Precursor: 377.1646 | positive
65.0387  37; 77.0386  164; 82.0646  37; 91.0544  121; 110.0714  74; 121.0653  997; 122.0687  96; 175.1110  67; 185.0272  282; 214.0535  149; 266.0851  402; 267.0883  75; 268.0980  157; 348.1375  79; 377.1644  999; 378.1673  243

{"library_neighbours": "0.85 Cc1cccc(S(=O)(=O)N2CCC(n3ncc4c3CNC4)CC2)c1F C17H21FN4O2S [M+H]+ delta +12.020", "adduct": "[M+H]+", "candidate_formulas": "C18H24N4O3S (+1.1 ppm), C11H27ClFN6O3P (+4.9 ppm), C18H27ClF2N2S (+5.8 ppm), C15H20N8O4 (-9.1 ppm); 98 CHNOPSFCl formulas within 10 ppm", "formula": "C18H24N4O3S", "precursor_ion": "C18H25N4O3S+", "fragments": "266.0851 C13H16NO3S+, 185.0272 C8H9O3S+, 121.0653 C8H9O+", "smiles": "CCOc1cccc(S(=O)(=O)N2CCC(n3ncc4c3CNC4)CC2)c1", "instrument": "Bruker timsTOF Pro 2", "collision_energy": "stepped 20/40/60 eV", "ccs": "187.6"}
